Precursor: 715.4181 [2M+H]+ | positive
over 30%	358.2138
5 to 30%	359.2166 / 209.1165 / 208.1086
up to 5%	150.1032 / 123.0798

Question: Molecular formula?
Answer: C20H27N3O3
Question: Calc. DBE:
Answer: 9
Question: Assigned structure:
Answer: O(Cc1nnc2n1CCC(C(=O)OC)CC2)c1cc(C)ccc1C(C)C
Question: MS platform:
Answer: Bruker timsTOF Pro 2
Question: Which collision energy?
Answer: stepped 20/40/60 eV
Question: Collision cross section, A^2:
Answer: 279.1
